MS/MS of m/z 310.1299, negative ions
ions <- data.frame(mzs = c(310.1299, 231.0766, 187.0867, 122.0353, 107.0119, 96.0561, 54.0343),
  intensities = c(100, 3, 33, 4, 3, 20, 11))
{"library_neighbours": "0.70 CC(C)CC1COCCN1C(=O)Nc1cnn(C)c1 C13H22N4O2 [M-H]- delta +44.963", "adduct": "[M-H]-", "neutral_mass": "311.1382", "candidate_formulas": "C12H22FNO7 (-2.7 ppm), C16H17N5O2 (-3.4 ppm), C8H19ClFN9O (-4.3 ppm); 14 CHNOPSFCl formulas within 5 ppm", "formula": "C16H17N5O2", "fragments": "187.0867 C11H11N2O-, 122.0353 C5H4N3O-, 96.0561 C4H6N3-", "smiles": "COc1ccc(-c2cc(C(=O)Nc3cnn(C)c3)n(C)n2)cc1", "instrument": "Orbitrap ID-X", "collision_energy": "NCE 20%"}
